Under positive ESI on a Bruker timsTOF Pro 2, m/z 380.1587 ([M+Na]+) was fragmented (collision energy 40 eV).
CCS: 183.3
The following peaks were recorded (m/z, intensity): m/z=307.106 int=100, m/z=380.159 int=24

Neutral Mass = 357.1689
Formula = C19H23N3O4
Rdbe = 10
Smiles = CNC(=O)CC1(O)CCCN(C(=O)Cn2ccc3ccccc3c2=O)C1
Name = 2-{3-hydroxy-1-[2-(1-oxo-1,2-dihydroisoquinolin-2-yl)acetyl]piperidin-3-yl}-N-methylacetamide
